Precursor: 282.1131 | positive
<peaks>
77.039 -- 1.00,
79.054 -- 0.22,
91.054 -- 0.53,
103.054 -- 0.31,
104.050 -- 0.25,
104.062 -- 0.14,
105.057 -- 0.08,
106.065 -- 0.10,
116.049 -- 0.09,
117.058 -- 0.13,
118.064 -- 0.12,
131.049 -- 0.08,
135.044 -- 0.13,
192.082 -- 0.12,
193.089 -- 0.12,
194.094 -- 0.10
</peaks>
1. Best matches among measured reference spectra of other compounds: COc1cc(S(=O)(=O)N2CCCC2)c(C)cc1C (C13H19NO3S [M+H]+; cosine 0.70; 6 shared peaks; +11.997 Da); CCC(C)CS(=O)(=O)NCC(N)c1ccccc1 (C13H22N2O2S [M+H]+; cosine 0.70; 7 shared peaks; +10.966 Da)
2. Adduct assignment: [M+H]+
3. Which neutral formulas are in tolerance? C10H15N7OS (-0.2 ppm), C10H21ClN3O2P (-0.6 ppm), C17H15NO3 (+2.2 ppm), C9H16F5NO3 (+2.8 ppm); 27 CHNOPSFCl formulas within 10 ppm
4. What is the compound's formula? C17H15NO3
5. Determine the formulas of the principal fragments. 135.044 C8H7O2+; 117.058 C8H7N+; 104.062 C8H8+; 104.050 C7H6N+; 103.054 C8H7+; 91.054 C7H7+; 79.054 C6H7+; 77.039 C6H5+
6. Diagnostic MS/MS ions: 91.054 = benzyl/tropylium, 77.039 = phenyl
7. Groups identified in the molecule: carboxylic acid, amide, benzene ring
8. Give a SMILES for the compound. Cc1ccc(NC(=O)C2Cc3ccccc32)cc1C(=O)O
9. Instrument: Bruker timsTOF Pro 2
10. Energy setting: 60 eV
11. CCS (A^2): 169.6
